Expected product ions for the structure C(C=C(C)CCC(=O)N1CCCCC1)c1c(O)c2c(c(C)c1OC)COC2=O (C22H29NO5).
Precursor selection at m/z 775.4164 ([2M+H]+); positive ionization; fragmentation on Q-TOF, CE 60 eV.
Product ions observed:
idx,m/z (Th),Height (%),label
1,86.0968,40,C5H12N+
2,182.1533,22,C11H20NO+
3,183.1624,2,C11H21NO+
4,194.1545,19,C12H20NO+
5,195.0674,10,C10H11O4+
6,207.0653,35,C11H11O4+
7,275.1283,4,C16H19O4+
8,303.1219,17,C17H19O5+
9,388.2117,100,C22H30NO5+
CCS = 264.6
